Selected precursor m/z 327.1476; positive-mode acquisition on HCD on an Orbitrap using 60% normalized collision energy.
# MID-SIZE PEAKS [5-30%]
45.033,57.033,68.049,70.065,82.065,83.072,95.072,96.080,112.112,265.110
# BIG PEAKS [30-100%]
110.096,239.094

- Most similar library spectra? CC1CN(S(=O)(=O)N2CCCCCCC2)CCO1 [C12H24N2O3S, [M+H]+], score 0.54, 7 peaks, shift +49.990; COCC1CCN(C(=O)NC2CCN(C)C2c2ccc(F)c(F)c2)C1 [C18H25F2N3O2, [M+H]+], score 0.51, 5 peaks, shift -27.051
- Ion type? [M+H]+
- Give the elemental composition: C16H23ClN2O3
- What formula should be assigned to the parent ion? C16H24ClN2O3+
- Assigned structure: Clc1cnccc1OCC1CCN(CC2COCCO2)CC1
